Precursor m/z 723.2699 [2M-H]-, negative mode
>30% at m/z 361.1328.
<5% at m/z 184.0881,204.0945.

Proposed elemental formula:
C17H19FN4O4
Which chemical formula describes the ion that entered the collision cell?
C34H37F2N8O8-
Can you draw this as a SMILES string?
CCCc1nc(C(=O)N2CCOC(C(=O)O)C2)nn1-c1ccccc1F
Which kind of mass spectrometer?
Bruker timsTOF Pro 2
CE:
stepped 20/40/60 eV
CCS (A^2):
252.4
